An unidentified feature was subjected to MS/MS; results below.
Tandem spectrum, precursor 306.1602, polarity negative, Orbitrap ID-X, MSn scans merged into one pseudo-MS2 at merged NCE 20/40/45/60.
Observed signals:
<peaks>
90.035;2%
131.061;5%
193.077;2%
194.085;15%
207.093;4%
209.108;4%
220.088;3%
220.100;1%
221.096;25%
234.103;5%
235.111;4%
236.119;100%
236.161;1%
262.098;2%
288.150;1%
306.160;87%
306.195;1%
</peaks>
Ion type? [M-H]-. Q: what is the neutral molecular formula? C19H21N3O. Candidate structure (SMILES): CCCC(=O)Nc1cc(-c2nc3ccc(C)cc3[nH]2)ccc1C. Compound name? N-[2-METHYL-5-(6-METHYL-1H-1,3-BENZODIAZOL-2-YL)PHENYL]BUTANAMIDE.
